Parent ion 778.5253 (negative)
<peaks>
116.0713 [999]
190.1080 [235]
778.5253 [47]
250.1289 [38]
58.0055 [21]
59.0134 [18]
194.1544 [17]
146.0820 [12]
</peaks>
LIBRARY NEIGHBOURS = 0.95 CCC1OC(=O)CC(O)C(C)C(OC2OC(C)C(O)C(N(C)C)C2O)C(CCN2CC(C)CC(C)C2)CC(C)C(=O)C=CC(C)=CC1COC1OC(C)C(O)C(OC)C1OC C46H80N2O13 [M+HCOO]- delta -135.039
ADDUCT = [M+HCOO]-
NEUTRAL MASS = 733.5241
FORMULA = C41H71N3O8
PRECURSOR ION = C42H72N3O10-
FRAGMENTS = 190.1080 C8H16NO4-, 116.0713 C5H10NO2-
RDBE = 8
NAME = Tildipirosin
SMILES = CCC1OC(=O)CC(O)C(C)C(OC2OC(C)C(O)C(N(C)C)C2O)C(CCN2CCCCC2)CC(C)C(=O)C=CC(C)=CC1CN1CCCCC1
INSTRUMENT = Orbitrap ID-X
COLLISION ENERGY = stepped or merged NCE 15/20/60
